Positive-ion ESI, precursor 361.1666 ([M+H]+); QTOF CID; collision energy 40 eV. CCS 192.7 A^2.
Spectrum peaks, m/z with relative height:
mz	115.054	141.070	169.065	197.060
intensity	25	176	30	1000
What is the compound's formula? C21H20N4O2. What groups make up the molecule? amide, benzene ring, piperazine, pyrimidine. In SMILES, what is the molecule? O=C(c1ccc(Oc2ccccc2)cc1)N1CCN(c2ncccn2)CC1. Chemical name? 2-[4-(4-phenoxybenzoyl)piperazin-1-yl]pyrimidine.
